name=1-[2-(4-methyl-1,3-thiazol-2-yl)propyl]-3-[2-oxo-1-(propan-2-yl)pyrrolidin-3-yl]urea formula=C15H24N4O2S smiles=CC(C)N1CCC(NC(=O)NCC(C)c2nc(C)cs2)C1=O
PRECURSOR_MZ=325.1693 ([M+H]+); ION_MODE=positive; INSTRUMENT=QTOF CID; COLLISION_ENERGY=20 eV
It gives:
325.1696 = 0.10 = C15H25N4O2S+
183.0590 = 1.00 = C8H11N2OS+
169.0974 = 0.02 = C8H13N2O2+
157.0800 = 0.07 = C7H13N2S+
143.1183 = 0.69 = C7H15N2O+
140.0534 = 0.03 = C7H10NS+
